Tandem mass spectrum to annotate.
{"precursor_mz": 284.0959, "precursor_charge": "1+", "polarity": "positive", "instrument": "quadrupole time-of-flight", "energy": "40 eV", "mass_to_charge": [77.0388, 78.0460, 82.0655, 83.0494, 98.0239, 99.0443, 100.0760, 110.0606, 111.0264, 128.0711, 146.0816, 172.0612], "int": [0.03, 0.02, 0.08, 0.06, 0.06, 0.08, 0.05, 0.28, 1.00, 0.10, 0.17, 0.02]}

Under [M+H]+, neutral M equals 284.0959 - 1.0073 = 283.0886 Da.
Considering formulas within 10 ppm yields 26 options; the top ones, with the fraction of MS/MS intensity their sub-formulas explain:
C10H18FNO5S -1.2 ppm, 97%
C13H17NO4S +2.8 ppm, 99%
C7H18N5O3PS +6.5 ppm, 98%
C8H15F2N5O2S -10.0 ppm, 90%
Rather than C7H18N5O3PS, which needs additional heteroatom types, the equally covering C13H17NO4S is selected (+2.8 ppm, RDBE 6).
Fragment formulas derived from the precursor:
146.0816 C6H12NO3+, loss of C7H6OS
128.0711 C6H10NO2+, loss of C7H8O2S
111.0264 C6H7S+, loss of C7H11NO4
110.0606 C6H8NO+, loss of C7H10O3S
82.0655 C5H8N+, loss of C8H10O4S
Everything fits 4-hydroxy-1-[2-(5-methylthiophen-2-yl)acetyl]piperidine-4-carboxylic acid, C13H17NO4S, SMILES Cc1ccc(CC(=O)N2CCC(O)(C(=O)O)CC2)s1.
